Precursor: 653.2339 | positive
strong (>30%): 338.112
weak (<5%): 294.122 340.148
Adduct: [2M+Na]+
Neutral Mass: 315.1219
Formula: C16H17N3O4
Smiles: CC1(C)CC1(C(=O)O)C(=O)Nc1cccc(-n2cc[nH]c2=O)c1
Instrument: Bruker timsTOF Pro 2
Collision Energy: 40 eV
Ccs: 232.9
